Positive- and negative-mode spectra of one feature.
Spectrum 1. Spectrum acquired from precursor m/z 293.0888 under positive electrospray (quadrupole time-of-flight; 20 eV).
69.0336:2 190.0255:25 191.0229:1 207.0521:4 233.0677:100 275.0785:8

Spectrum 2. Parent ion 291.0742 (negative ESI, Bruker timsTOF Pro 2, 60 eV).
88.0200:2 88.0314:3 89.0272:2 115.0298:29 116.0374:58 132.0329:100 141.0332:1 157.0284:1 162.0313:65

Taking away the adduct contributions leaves 292.0815 from 293.0888 as [M+H]+; 292.0815 from 291.0742 as [M-H]-.
- Write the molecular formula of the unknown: C12H12N4O5
- Determine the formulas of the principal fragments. from the [M+H]+ precursor, 275.0785 C12H11N4O4+, 233.0677 C10H9N4O3+, 207.0521 C8H7N4O3+, 190.0255 C8H4N3O3+
- Structure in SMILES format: CC(CC(=O)O)NC(=O)c1n[nH]c2ccc([N+](=O)[O-])cc12
